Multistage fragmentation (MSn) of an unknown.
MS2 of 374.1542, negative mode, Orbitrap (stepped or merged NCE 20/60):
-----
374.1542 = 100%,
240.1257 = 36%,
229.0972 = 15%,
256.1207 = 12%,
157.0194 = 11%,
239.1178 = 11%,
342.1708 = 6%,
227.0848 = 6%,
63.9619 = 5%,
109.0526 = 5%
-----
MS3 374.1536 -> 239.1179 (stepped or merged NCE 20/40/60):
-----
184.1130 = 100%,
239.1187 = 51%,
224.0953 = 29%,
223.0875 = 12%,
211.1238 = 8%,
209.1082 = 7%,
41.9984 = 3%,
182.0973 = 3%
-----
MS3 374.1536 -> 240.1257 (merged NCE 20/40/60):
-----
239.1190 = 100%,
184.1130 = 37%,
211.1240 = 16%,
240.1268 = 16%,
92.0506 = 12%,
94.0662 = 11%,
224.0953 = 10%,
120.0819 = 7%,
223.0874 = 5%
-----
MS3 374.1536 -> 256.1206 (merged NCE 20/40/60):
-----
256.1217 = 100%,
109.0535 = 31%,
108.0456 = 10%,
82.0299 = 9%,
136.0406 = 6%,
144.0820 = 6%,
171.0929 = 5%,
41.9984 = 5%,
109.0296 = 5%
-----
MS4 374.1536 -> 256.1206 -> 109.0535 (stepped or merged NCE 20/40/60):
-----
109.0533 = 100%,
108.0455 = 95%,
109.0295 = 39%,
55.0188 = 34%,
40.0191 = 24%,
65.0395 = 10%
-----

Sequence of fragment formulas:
C19H24N3O3S- -(C4H9NO2S)-> C15H15N2O-
C19H24N3O3S- -(C4H8NO2S)-> C15H16N2O-
{"adduct": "[M-H]-", "formula": "C19H25N3O3S", "smiles": "O=S(=O)(c1c(C)[nH]c(C(=O)Nc2cccc(C)c2C)c1C)N1CCCC1", "name": "N-(2,3-DIMETHYLPHENYL)-3,5-DIMETHYL-4-(PYRROLIDINE-1-SULFONYL)-1H-PYRROLE-2-CARBOXAMIDE"}
